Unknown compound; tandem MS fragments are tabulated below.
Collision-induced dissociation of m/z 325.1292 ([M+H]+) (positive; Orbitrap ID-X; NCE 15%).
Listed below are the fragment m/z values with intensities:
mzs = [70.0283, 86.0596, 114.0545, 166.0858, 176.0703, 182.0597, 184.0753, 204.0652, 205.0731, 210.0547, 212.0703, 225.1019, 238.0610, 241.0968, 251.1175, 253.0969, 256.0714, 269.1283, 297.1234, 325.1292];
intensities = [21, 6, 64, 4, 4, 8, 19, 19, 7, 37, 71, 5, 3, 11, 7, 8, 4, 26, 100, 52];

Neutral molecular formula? C17H16N4O3. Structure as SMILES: O=C(c1nnn(-c2ccccc2)c1-c1ccco1)N1CCOCC1.
